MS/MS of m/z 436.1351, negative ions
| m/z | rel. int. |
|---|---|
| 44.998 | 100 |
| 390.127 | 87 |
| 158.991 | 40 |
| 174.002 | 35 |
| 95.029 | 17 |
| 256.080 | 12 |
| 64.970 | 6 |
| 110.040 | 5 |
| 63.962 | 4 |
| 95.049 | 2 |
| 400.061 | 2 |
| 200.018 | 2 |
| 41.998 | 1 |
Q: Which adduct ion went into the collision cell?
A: [M+HCOO]-
Q: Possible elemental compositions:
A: C14H25F3NO6P (-0.7 ppm), C19H22FN3O3S (+0.8 ppm), C12H30N3O5PS2 (+1.1 ppm), C17H24F3N3S2 (+1.3 ppm); 60 CHNOPSFCl formulas within 5 ppm
Q: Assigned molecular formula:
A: C19H22FN3O3S
Q: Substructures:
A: amide, sulfonamide, benzene ring, pyridine, piperidine, aryl fluoride
Q: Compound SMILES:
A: O=C(CC1CCCCN1S(=O)(=O)c1ccc(F)cc1)NCc1cccnc1
Q: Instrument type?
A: Orbitrap ID-X
Q: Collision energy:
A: merged NCE 15/20/60
